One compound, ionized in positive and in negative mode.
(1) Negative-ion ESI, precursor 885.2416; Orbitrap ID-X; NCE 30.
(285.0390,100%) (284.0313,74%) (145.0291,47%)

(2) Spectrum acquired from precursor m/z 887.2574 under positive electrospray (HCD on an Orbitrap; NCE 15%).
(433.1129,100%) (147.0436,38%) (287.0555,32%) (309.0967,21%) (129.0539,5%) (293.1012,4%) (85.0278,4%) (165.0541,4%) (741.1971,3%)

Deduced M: 886.2489 from 885.2416 as [M-H]-, 886.2501 from 887.2574 as [M+H]+.
Formula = C42H46O21
Fragments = from the [M+H]+ precursor, 433.1129 C21H21O10+; 165.0541 C9H9O3+; 147.0436 C9H7O2+; 129.0539 C6H9O3+; 85.0278 C4H5O2+
Smiles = CC1OC(OCC2OC(Oc3c(-c4ccc(O)cc4)oc4cc(OC5OC(C)C(O)C(O)C5O)cc(O)c4c3=O)C(O)C(O)C2OC(=O)C=Cc2ccc(O)cc2)C(O)C(O)C1O
